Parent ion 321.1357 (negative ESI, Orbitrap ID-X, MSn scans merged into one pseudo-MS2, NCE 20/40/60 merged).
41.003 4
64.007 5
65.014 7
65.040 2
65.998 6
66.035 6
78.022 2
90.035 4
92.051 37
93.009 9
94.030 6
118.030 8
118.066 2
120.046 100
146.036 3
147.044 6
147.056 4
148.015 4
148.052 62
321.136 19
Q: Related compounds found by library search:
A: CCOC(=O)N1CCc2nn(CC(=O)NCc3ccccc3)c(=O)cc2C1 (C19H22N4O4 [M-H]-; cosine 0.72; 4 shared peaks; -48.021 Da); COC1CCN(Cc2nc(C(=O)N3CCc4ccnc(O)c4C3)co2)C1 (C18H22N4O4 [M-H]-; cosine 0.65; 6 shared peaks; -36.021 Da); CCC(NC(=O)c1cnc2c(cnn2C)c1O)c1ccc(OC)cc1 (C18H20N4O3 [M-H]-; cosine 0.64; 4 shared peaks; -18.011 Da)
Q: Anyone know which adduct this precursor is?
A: [M-H]-
Q: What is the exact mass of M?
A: 322.1430
Q: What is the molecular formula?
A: C18H18N4O2
Q: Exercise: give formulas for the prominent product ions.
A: 148.052 C7H6N3O-; 147.044 C7H5N3O-; 94.030 C5H4NO-; 66.035 C4H4N-; 41.003 C2HO-
Q: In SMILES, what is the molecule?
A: Cc1cc2[nH]c(=O)c(C(=O)N3CCC(c4ccccc4)C3)cn2n1
